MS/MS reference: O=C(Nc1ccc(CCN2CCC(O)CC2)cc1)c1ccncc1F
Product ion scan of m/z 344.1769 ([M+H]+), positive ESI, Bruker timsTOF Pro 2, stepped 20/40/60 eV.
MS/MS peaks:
strong (>30%): 121.0651 124.0196 [C6H3FNO+] 243.0933 [C14H12FN2O+] 344.1774 [C19H23FN3O2+]
medium (5-30%): 77.0387 [C6H5+] 91.0544 [C7H7+] 93.0701 [C7H9+] 96.0246 [C5H3FN+] 98.0403 [C5H5FN+] 103.0545 [C8H7+] 326.1667 [C19H21FN3O+]
weak (<5%): 76.0184 [C5H2N+] 123.0355 [C6H4FN2+] 223.0866 [C14H11N2O+] 225.0824 [C14H10FN2+]
Collision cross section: 187.3
